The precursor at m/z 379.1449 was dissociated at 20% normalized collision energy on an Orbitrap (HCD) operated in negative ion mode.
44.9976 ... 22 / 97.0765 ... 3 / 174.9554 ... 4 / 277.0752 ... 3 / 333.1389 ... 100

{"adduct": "[M+HCOO]-", "formula": "C16H22N4O2S", "fragments": "333.1389 C16H21N4O2S-", "smiles": "CCCCn1c(CNC(=O)c2ccc(OC)cc2)nnc1SC"}
